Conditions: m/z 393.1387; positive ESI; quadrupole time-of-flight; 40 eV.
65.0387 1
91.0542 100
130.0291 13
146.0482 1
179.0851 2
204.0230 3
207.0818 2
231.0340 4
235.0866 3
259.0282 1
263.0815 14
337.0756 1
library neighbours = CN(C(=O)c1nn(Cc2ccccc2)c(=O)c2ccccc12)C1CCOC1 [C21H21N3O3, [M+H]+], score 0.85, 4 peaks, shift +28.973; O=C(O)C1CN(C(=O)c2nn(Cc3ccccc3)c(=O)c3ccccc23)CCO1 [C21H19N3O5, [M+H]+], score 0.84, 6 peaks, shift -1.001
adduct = [M+H]+
formula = C21H20N4O2S
fragments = 235.0866 C15H11N2O+; 231.0340 C10H7N4OS+; 130.0291 C8H4NO+; 91.0542 C7H7+
diagnostic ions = 91.0542 = benzyl/tropylium
smiles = o1c(SC(C)CC)nnc1-c1nn(Cc2ccccc2)c(=O)c2ccccc12
